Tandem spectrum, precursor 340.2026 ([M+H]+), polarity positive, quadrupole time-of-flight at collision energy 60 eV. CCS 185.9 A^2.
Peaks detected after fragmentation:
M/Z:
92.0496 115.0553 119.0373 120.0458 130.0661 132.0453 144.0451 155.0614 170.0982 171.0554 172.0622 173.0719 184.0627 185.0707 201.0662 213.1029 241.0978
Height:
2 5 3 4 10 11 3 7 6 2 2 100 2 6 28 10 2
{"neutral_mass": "339.1947", "precursor_ion": "C20H26N3O2+", "fragments": "213.1029 C13H13N2O+; 201.0662 C11H9N2O2+; 185.0707 C11H9N2O+; 173.0719 C10H9N2O+; 155.0614 C10H7N2+", "formula": "C20H25N3O2", "rdbe": "10", "groups": "amide; benzene ring; pyrimidine", "name": "N-(cyclobutylmethyl)-3-(3-cyclopropyl-4-oxo-3,4-dihydroquinazolin-2-yl)-N-methylpropanamide", "smiles": "CN(CC1CCC1)C(=O)CCc1nc2ccccc2c(=O)n1C1CC1"}
